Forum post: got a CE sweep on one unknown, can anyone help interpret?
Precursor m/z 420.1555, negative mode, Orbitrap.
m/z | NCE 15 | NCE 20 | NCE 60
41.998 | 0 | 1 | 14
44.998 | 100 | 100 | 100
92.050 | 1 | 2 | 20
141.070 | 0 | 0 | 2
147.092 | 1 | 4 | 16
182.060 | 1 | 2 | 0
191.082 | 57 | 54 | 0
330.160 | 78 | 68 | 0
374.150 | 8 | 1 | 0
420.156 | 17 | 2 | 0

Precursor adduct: [M+HCOO]-. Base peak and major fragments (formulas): 330.160 C21H20N3O-; 92.050 C6H6N-; 44.998 CHO2-; 41.998 CNO-. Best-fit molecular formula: C22H21N3O3. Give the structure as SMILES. O=C(NCc1cccc2ccccc12)NCC1CN(c2ccccc2)C(=O)O1.
